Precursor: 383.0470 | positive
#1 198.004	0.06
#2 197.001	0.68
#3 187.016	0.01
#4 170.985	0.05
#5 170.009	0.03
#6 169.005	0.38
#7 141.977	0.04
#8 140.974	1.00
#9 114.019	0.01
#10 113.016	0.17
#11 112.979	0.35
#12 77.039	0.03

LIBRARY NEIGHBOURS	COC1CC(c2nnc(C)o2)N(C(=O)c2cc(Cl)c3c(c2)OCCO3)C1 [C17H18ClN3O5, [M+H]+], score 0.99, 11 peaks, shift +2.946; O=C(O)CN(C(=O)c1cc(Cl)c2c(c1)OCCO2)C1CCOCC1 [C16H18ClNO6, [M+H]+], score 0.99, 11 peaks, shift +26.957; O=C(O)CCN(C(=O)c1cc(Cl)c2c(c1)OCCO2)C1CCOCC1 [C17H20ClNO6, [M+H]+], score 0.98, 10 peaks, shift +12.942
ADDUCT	[M+H]+
NEUTRAL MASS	382.0390
CANDIDATE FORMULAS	C14H9ClF2N6O3 (+1.2 ppm), C10H19FO10S2 (-1.7 ppm), C10H14ClF3N2O8 (+1.7 ppm), C16H15ClN2O5S (+1.8 ppm); 206 CHNOPSFCl formulas within 10 ppm
FORMULA	C16H15ClN2O5S
DIAGNOSTIC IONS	77.039 = phenyl
SMILES	CCOC(=O)Cc1csc(NC(=O)c2cc(Cl)c3c(c2)OCCO3)n1
INSTRUMENT	Bruker timsTOF Pro 2
COLLISION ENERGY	60 eV
CCS	267.6
